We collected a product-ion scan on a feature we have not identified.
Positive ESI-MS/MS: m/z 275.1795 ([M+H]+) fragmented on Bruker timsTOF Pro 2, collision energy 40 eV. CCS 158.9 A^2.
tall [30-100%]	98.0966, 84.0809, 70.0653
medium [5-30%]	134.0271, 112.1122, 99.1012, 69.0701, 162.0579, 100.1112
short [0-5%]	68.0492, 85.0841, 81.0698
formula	C13H26N2O2S
groups	sulfonamide; piperidine
smiles	CCCN(CC1CC1)S(=O)(=O)N1CCCC(C)C1
